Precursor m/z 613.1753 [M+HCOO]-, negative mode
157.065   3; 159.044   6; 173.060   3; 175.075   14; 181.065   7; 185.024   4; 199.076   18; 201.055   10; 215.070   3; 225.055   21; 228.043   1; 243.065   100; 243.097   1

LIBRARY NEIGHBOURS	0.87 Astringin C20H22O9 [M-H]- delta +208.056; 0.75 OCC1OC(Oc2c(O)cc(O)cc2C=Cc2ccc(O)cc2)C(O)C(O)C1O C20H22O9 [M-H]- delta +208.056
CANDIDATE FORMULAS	C23H38ClN2O8PS (-0.7 ppm), C19H34ClF4N6O3PS (-0.8 ppm), C22H27F3N10OS2 (+1.4 ppm), C26H32O14 (-3.7 ppm), C32H32ClF2O3P (+4.5 ppm); 344 CHNOPSFCl formulas within 5 ppm
FORMULA	C26H32O14
NP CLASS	Shikimates and Phenylpropanoids > Stilbenoids > Monomeric stilbenes
NAME	Mulberroside A
SMILES	OCC1OC(Oc2cc(O)cc(C=Cc3ccc(OC4OC(CO)C(O)C(O)C4O)cc3O)c2)C(O)C(O)C1O
REPORTED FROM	Morus alba, Morus nigra, Morus lhou
INSTRUMENT	Orbitrap ID-X
COLLISION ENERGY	60% (normalized)
